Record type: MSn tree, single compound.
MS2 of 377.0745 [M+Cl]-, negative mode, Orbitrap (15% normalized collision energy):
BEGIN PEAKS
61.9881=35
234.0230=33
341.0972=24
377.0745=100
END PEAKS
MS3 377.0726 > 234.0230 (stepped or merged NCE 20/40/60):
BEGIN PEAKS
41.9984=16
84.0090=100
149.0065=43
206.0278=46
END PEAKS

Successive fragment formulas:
C18H18ClN2O3S- -(C7H10ClN)-> C11H8NO3S-
Question: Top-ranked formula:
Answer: C18H18N2O3S
Question: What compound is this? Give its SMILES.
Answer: Cc1ccccc1NC(=O)NCC(O)c1ccc(-c2ccco2)s1
